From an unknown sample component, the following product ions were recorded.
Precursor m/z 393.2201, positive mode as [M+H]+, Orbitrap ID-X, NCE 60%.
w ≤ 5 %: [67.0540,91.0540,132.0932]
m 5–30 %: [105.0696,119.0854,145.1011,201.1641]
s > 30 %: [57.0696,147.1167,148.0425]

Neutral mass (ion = [M+H]+): 393.2201 - 1.0073 = 392.2128 Da.
formula_candidates=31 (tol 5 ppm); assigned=C21H32N2O3S; error=-1.4 ppm; rdbe=7
Which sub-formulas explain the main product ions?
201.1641 C15H21+, loss of C6H12N2O3S
148.0425 C5H10NO2S+, loss of C16H23NO
147.1167 C11H15+, loss of C10H18N2O3S
145.1011 C11H13+, loss of C10H20N2O3S
132.0932 C10H12+, loss of C11H21N2O3S
119.0854 C9H11+, loss of C12H22N2O3S
67.0540 C5H7+, loss of C16H26N2O3S
57.0696 C4H9+, loss of C17H24N2O3S; butyl cation
Hit: N-[1-(4-tert-butylphenyl)cyclopentyl]-2-(1,1-dioxo-1lambda6-thiomorpholin-4-yl)acetamide, C21H32N2O3S, C(=O)(CN1CCS(=O)(=O)CC1)NC1(c2ccc(C(C)(C)C)cc2)CCCC1
